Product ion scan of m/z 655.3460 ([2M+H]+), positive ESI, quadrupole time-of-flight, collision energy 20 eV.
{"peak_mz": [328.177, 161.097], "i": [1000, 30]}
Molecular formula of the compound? C17H21N5O2. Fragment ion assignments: 328.177 C17H22N5O2+. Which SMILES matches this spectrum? CC(C)(C)c1ccc(C(=O)N2CC(n3cc(C(N)=O)nn3)C2)cc1.
